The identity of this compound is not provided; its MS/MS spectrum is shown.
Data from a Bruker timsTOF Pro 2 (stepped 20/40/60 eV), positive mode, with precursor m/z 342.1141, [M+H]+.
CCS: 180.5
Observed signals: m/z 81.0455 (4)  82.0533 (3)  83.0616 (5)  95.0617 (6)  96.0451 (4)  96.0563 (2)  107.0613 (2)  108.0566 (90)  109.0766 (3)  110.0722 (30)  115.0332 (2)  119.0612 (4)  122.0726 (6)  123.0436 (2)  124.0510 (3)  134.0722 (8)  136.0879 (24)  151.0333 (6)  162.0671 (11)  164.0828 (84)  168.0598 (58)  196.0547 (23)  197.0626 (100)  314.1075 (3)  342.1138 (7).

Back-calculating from [M+H]+, 342.1141 - 1.0073 yields a neutral mass of 341.1068 Da.
Accurate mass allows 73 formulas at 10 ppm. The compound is C15H15N7OS (+2.8 ppm, 12 rings plus double bonds).
Going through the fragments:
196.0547 C8H10N3OS+, loss of C7H6N4
168.0598 C7H10N3S+, loss of C8H6N4O
164.0828 C8H10N3O+, loss of C7H6N4S
162.0671 C8H8N3O+, loss of C7H8N4S
136.0879 C7H10N3+, loss of C8H6N4OS
110.0722 C5H8N3+, loss of C10H8N4OS
108.0566 C5H6N3+, loss of C10H10N4OS
Spectrum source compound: Cn1cc(N2CCC(Sc3nnnn3-c3ccccc3)C2=O)cn1, C15H15N7OS.
